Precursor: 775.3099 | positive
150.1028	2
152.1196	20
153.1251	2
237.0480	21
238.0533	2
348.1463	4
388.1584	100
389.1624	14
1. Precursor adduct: [2M+H]+
2. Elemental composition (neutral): C19H19F2N5O2
3. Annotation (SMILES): O=C(c1c[nH]nc1-c1cccc(OC(F)F)c1)N1CCC(c2ccn[nH]2)CC1
4. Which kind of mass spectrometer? Bruker timsTOF Pro 2
5. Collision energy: stepped 20/40/60 eV
6. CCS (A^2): 265.7
